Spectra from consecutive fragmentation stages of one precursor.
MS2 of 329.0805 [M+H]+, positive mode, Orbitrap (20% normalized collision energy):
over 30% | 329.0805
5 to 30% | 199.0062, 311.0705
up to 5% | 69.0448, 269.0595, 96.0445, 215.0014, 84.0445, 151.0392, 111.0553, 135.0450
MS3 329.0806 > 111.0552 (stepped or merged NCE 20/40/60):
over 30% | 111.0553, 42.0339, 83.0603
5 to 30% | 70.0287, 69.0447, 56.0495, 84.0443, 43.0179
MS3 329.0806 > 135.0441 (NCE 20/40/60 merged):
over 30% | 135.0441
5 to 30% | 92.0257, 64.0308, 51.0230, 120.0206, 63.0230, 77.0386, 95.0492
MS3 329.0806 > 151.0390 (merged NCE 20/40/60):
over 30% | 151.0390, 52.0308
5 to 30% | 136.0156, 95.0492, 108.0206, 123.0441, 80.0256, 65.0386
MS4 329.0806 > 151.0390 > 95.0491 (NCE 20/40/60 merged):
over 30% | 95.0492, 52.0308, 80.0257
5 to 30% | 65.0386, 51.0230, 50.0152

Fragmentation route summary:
C13H17N2O6S+ -(C8H10O5S)-> C5H7N2O+
C13H17N2O6S+ -(C5H10N2O4S)-> C8H7O2+
C13H17N2O6S+ -(C5H10N2O3S)-> C8H7O3+ -(C2O2)-> C6H7O+
FORMULA: C13H16N2O6S
SMILES: COc1ccc(S(=O)(=O)NC2CC(=O)N(C)C2)cc1C(=O)O
